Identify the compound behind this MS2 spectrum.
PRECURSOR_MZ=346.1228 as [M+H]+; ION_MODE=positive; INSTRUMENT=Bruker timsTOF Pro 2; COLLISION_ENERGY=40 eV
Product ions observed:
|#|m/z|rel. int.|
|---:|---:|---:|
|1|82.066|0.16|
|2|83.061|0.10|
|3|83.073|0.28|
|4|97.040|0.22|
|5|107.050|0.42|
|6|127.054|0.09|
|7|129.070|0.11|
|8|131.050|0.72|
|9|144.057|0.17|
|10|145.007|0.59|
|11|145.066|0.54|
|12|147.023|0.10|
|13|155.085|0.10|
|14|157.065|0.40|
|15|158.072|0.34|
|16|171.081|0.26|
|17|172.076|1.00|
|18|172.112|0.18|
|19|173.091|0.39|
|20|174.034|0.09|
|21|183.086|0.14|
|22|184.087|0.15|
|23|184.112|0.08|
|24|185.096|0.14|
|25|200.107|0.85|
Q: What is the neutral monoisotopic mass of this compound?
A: 345.1147
Q: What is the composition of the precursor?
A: C17H20N3O3S+
Q: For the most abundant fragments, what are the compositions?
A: 200.107 C13H14NO+, 172.076 C11H10NO+, 131.050 C9H7O+
Q: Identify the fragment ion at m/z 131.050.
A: C9H7O+
Q: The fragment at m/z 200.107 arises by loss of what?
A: C4H6N2O2S
Q: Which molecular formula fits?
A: C17H19N3O3S
Q: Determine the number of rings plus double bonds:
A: 10
Q: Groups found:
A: sulfonamide; benzene ring; piperidine; pyrazole
Q: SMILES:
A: Cn1nccc1S(=O)(=O)N1CCCC2(C=Cc3ccccc3O2)C1
